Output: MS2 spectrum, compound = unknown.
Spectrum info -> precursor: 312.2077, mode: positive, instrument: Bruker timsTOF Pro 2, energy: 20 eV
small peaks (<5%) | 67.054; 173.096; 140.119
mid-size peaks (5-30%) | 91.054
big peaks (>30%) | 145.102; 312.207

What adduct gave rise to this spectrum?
[M+H]+
Write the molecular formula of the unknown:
C19H25N3O
Predicted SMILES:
Cn1cc(CCCNC(=O)C2(Cc3ccccc3)CCC2)cn1
